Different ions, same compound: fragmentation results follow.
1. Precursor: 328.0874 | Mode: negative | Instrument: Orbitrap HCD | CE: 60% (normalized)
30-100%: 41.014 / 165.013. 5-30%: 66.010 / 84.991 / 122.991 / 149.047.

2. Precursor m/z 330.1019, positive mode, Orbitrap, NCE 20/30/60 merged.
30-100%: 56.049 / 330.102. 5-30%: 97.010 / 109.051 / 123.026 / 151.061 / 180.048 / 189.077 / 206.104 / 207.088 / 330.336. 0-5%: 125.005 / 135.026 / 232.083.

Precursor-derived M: 329.0947 from 328.0874 as [M-H]-; 329.0946 from 330.1019 as [M+H]+.
Question: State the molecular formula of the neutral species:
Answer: C15H15N5O2S
Question: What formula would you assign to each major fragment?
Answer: from the [M-H]- precursor, 149.047 C6H5N4O-; 122.991 C6H3OS-
Question: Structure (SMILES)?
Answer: Cc1cc(OC2CN(C(=O)Cc3ccsc3)C2)n2ncnc2n1
